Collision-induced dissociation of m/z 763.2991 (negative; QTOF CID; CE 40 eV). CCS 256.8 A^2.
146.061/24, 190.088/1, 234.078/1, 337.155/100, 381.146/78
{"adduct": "[2M-H]-", "formula": "C21H22N2O5", "fragments": "381.146 C21H21N2O5-, 337.155 C20H21N2O3-, 146.061 C9H8NO-", "rdbe": "12", "smiles": "N(Cc1ccc(OC)c(C(=O)O)c1)C(=O)CCN1C(=O)CCc2ccccc21", "name": "2-methoxy-5-{[3-(2-oxo-1,2,3,4-tetrahydroquinolin-1-yl)propanamido]methyl}benzoic acid"}
